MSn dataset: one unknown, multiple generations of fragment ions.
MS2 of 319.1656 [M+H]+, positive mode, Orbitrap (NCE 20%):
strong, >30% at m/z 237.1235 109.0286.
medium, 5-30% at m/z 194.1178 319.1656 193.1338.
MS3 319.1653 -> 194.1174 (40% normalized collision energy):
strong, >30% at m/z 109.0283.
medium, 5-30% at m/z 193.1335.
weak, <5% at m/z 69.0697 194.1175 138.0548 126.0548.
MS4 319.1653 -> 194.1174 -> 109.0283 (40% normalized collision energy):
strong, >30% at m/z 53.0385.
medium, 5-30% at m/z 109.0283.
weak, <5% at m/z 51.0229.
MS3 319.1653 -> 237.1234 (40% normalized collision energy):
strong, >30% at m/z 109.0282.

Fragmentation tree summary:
C17H23N2O4+ -(C6H7NO2)-> C11H16NO2+ -(C5H11N)-> C6H5O2+
C17H23N2O4+ -(C5H6O)-> C12H17N2O3+
Q: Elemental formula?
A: C17H22N2O4
Q: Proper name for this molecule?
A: N-{2,2-dimethyl-3-[(5-methyl-2-furoyl)amino]propyl}-5-methyl-2-furamide
Q: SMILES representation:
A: Cc1ccc(C(=O)NCC(C)(C)CNC(=O)c2ccc(C)o2)o1
